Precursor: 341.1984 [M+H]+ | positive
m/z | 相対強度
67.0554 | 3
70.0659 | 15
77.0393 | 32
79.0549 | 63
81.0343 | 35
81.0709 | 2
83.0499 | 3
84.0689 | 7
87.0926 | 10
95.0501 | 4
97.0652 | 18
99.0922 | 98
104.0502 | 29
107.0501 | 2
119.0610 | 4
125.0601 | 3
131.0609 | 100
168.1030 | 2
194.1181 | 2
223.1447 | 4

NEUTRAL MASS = 340.1899
FORMULA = C19H24N4O2
FRAGMENTS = 131.0609 C8H7N2+; 99.0922 C5H11N2+; 81.0343 C5H5O+; 79.0549 C6H7+; 77.0393 C6H5+
DIAGNOSTIC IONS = 77.0393 = phenyl
SMILES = C12CCC(CC1C(=O)N1CCN(Cc3nc4ccccc4[nH]3)CC1)O2
INSTRUMENT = Bruker timsTOF Pro 2
COLLISION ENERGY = 60 eV
CCS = 182.9
